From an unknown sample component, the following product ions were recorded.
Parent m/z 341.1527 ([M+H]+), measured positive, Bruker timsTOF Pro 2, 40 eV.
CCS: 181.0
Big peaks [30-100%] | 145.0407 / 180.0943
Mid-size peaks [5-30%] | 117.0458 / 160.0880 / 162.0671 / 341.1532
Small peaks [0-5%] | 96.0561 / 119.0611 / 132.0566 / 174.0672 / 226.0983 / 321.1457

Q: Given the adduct [M+H]+, what is the neutral mass? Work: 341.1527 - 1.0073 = 340.1454 Da.
Formula: C17H17FN6O, +1.9 ppm, RDBE 12 (one of 59 candidates at 10 ppm).
Explained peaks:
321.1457 C17H17N6O+, loss of hydrogen fluoride (FH)
180.0943 C9H11FN3+, loss of C8H7N3O
162.0671 C8H8N3O+, loss of C9H10FN3
145.0407 C8H5N2O+, loss of C9H13FN4
Candidate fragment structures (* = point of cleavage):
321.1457 *C1CC(CNC(=O)c2ccc3nccn3c2)N(c2cccnn2)C1
180.0943 *CC1CC(F)CN1c1cccnn1
162.0671 *NC(=O)c1ccc2nccn2c1
145.0407 *C(=O)c1ccc2nccn2c1
The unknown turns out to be N-{[(2S,4S)-4-fluoro-1-(pyridazin-3-yl)pyrrolidin-2-yl]methyl}imidazo[1,2-a]pyridine-6-carboxamide; its formula is C17H17FN6O and its SMILES is O=C(NCC1CC(F)CN1c1cccnn1)c1ccc2nccn2c1.
